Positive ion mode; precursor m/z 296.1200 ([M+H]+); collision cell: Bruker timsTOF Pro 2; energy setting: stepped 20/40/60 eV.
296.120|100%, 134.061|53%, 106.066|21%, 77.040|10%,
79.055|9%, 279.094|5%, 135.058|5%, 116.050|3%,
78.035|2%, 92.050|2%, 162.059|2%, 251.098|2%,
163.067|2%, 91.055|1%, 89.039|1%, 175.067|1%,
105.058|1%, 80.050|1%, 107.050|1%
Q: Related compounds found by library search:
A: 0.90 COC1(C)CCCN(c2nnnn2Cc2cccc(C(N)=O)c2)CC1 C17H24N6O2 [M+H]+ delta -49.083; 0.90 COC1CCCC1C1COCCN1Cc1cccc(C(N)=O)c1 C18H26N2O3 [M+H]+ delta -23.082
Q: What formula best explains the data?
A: C17H14FN3O
Q: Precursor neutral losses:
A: H3N (ammonia) to 279.094
Q: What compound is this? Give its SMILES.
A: c12nccc(NCc3cccc(C(N)=O)c3)c1cccc2F
